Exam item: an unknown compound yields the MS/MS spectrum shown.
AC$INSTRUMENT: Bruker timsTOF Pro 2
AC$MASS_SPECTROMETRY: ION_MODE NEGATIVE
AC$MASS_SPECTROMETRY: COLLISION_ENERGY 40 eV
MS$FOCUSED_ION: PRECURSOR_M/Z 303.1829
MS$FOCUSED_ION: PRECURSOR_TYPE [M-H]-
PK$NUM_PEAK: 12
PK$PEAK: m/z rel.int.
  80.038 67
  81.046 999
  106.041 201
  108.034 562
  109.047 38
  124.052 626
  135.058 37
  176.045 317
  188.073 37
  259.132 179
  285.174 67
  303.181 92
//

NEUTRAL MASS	304.1899
FORMULA	C16H24N4O2
RDBE	7
GROUPS	amide, lactam, piperazine, imidazole
SMILES	Cc1nc(C(=O)N2CCNC(=O)C2CC2CCCCC2)c[nH]1
